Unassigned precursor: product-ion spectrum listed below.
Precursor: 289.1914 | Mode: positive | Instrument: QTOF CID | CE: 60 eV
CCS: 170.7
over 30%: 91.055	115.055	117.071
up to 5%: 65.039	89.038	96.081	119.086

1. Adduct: [M+H]+
2. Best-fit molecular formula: C17H24N2O2
3. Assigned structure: NC(=O)CC1CCCN(Cc2cccc3c2CCOC3)C1
